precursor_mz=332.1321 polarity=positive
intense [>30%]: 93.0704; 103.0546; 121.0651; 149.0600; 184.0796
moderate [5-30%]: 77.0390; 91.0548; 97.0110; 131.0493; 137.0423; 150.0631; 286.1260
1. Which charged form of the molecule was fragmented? [M+H]+
2. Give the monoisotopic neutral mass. 331.1242
3. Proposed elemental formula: C18H21NO3S
4. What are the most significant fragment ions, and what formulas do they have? 149.0600 C9H9O2+, 121.0651 C8H9O+, 93.0704 C7H9+
5. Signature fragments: 91.0548 = benzyl/tropylium; 77.0390 = phenyl
6. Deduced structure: Cc1ccccc1C(C(=O)O)N1CC(CO)C(c2ccsc2)C1
7. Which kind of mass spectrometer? Bruker timsTOF Pro 2
8. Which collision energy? 40 eV
9. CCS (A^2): 177.0
